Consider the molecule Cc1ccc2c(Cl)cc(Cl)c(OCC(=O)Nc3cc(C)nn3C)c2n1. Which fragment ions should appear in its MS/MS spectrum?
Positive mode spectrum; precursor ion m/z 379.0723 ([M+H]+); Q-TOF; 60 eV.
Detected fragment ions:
Mz 239.999 Int 100 (C11H8Cl2NO+)
Mz 237.983 Int 9 (C11H6Cl2NO+)
Mz 227.998 Int 12 (C10H8Cl2NO+)
Mz 226.991 Int 22
Mz 210.996 Int 22
Mz 209.988 Int 9 (C10H6Cl2N+)
Mz 198.996 Int 18
Mz 182.977 Int 9
Mz 175.019 Int 14
Mz 164.027 Int 10 (C9H7ClN+)
Mz 124.088 Int 14 (C6H10N3+)
Mz 110.072 Int 31 (C5H8N3+)
